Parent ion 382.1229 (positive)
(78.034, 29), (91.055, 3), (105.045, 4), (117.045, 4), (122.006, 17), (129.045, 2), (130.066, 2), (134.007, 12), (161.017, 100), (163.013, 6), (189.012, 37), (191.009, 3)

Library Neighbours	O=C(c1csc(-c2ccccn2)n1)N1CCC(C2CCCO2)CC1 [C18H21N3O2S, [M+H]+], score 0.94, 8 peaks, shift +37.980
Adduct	[M+H]+
Formula	C20H19N3O3S
Fragments	189.012 C9H5N2OS+; 161.017 C8H5N2S+; 78.034 C5H4N+
Smiles	COC(=O)CCN(C(=O)c1csc(-c2ccccn2)n1)c1ccccc1C
Instrument	Bruker timsTOF Pro 2
Collision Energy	60 eV
Ccs	188.6
